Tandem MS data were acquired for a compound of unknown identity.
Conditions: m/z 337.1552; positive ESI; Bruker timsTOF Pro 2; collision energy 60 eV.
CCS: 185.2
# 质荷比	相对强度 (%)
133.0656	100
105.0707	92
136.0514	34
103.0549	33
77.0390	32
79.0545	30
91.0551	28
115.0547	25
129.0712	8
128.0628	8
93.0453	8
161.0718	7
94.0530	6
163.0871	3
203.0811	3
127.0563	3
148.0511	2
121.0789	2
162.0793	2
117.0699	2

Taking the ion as [M+H]+, the neutral mass is 337.1552 - 1.0073 = 336.1479 Da.
Formula: C20H20N2O3, +1.6 ppm, RDBE 12 (one of 51 candidates at 10 ppm).
Fragment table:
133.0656 C9H9O+, loss of C11H12N2O2
115.0547 C9H7+, loss of C11H14N2O3
105.0707 C8H9+, loss of C12H12N2O3
103.0549 C8H7+, loss of C12H14N2O3
91.0551 C7H7+, loss of C13H14N2O3; benzyl/tropylium
79.0545 C6H7+, loss of C14H14N2O3
77.0390 C6H5+, loss of C14H16N2O3; phenyl
Assigned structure O=C(CC1OCCc2ccccc21)Nc1ccc2c(c1)CCC(=O)N2; molecular formula C20H20N2O3.
Mirror-image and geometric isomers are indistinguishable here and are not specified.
